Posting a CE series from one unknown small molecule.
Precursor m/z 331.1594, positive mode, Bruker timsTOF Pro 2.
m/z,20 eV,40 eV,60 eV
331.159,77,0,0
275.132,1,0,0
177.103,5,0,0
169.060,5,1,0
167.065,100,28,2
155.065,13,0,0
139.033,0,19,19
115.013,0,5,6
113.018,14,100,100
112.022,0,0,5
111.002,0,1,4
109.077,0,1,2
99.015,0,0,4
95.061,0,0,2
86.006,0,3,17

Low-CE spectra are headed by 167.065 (C8H11N2S+); high-CE spectra are headed by 113.018 (C4H5N2S+).
1. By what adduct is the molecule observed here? [M+H]+
2. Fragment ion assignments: 167.065 C8H11N2S+; 155.065 C7H11N2S+; 139.033 C6H7N2S+; 113.018 C4H5N2S+; 86.006 C3H4NS+
3. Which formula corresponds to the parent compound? C17H22N4OS
4. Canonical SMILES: C1CN(c2nccs2)CCC1Nc1cccc(NC(=O)CC)c1
